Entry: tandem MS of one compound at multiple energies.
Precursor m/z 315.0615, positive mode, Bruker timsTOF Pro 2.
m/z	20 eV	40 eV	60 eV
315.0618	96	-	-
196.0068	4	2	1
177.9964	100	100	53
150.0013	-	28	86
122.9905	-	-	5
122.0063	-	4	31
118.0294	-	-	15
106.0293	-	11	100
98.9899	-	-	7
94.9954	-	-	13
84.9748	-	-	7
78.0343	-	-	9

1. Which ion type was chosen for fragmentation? [M+H]+
2. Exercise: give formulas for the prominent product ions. 150.0013 C7H4NOS+; 122.0063 C6H4NS+; 118.0294 C4H5FNO2+
3. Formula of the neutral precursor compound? C13H12F2N2O3S
4. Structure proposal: O=C(c1csc(-c2ccoc2)n1)N1CCOC(C(F)F)C1
